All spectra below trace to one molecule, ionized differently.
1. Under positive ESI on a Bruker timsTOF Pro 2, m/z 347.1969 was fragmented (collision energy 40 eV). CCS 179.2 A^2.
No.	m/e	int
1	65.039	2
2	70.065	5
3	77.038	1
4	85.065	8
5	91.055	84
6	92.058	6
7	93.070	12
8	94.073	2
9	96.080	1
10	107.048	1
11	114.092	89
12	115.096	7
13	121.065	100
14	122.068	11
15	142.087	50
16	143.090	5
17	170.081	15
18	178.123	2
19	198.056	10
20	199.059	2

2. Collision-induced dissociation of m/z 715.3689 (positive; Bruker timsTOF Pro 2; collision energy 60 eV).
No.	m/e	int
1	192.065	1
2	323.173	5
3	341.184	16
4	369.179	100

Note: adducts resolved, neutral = 346.1896 from 347.1969 as [M+H]+; 346.1898 from 715.3689 as [2M+Na]+.
1. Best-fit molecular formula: C19H26N2O4
2. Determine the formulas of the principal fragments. from the [2M+Na]+ precursor, 369.179 C19H26N2NaO4+, 341.184 C18H26N2NaO3+, 323.173 C18H24N2NaO2+
3. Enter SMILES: COc1ccccc1CN(C(=O)CN1CCCCC(O)C1=O)C1CC1
